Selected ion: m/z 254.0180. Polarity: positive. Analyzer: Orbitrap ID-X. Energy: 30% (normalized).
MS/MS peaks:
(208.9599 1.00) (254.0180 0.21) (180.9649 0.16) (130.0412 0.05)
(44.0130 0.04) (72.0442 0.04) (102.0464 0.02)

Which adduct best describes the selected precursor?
[M+H]+
What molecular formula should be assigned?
C11H12BrNO
What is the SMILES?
CCNC(=O)C=Cc1cccc(Br)c1
Identify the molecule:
Cinromide
